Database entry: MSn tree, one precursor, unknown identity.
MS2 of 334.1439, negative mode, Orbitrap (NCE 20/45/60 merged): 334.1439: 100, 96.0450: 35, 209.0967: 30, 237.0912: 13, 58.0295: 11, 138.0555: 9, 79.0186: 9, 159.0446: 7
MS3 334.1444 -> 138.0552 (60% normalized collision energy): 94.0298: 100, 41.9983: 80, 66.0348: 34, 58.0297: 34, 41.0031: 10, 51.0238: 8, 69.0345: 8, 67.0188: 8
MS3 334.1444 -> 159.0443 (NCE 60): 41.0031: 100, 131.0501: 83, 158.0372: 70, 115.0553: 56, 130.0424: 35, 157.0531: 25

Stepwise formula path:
C21H20NO3- -(C14H12O)-> C7H8NO2-
C21H20NO3- -(C11H13NO)-> C10H7O2-
Adduct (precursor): [M-H]-
What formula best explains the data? C21H21NO3
Annotation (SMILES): Cc1ccc(O)c(C(CC(=O)NCc2ccco2)c2ccccc2)c1
Can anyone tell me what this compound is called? N-(furan-2-ylmethyl)-3-(2-hydroxy-5-methylphenyl)-3-phenylpropanamide
